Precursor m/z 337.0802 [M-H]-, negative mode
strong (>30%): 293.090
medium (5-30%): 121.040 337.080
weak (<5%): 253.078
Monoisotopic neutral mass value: 338.0878. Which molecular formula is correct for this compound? C16H13F3N2O3. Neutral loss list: CO2 (carbon dioxide) to 293.090. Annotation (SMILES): O=C(O)c1ccc(C(=O)NC(CC(F)(F)F)c2ccccc2)nc1. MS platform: Orbitrap ID-X. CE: NCE 20.
